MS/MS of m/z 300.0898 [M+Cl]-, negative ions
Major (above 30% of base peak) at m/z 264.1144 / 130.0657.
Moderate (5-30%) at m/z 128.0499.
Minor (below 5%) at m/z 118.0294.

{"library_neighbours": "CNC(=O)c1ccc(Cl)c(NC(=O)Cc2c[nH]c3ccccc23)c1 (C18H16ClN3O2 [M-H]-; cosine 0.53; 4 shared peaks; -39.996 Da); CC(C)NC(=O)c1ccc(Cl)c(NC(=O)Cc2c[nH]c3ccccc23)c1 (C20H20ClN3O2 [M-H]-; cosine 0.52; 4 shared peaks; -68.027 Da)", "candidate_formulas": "C8H16F5N3O (-3.6 ppm), C10H20ClN3O3 (+4.1 ppm), C16H15N3O (-4.2 ppm); 7 CHNOPSFCl formulas within 5 ppm", "formula": "C16H15N3O", "smiles": "Cc1ccncc1NC(=O)C(C)c1cccc(C#N)c1", "instrument": "Orbitrap ID-X", "collision_energy": "NCE 20/60 merged"}
